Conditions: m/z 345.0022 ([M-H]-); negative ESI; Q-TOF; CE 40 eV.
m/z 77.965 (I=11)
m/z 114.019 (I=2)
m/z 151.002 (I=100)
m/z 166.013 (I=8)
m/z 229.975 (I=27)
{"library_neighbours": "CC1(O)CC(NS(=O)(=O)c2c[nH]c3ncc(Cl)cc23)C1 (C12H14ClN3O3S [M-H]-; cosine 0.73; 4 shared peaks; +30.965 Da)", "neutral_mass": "346.0093", "formula": "C12H11FN2O5S2", "rdbe": "8", "smiles": "NC(=O)CC(NS(=O)(=O)c1cc2cc(F)ccc2s1)C(=O)O"}
